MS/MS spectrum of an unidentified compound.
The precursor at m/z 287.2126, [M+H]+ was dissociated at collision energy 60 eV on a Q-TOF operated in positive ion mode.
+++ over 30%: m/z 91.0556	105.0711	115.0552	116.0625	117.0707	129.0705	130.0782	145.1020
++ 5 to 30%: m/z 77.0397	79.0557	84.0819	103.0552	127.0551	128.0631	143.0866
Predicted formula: C18H26N2O. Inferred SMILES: CC(=O)NC1CCN(C2CCCCc3ccccc32)CC1.
